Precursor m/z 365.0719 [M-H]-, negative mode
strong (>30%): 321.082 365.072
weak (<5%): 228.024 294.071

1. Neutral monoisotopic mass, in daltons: 366.0787
2. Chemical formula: C18H14N4O3S
3. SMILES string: Cc1c(C(=O)O)sc2nc(Cc3cnn(-c4ccccc4)c3)[nH]c(=O)c12
4. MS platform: Bruker timsTOF Pro 2
5. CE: 20 eV
6. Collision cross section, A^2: 190.0
